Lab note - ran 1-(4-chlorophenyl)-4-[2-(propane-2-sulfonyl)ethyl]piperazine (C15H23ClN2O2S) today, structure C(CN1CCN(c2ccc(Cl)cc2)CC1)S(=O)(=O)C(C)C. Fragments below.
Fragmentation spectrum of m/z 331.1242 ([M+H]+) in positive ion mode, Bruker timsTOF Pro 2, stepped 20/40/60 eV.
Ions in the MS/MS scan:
{"mass": [84.055,154.042,168.040,169.109,196.075,331.124],
 "abundance": [0.24,1.00,0.09,0.43,0.29,0.86],
 "label": ["","C8H9ClN+","","","","C15H24ClN2O2S+"]}
CCS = 178.4
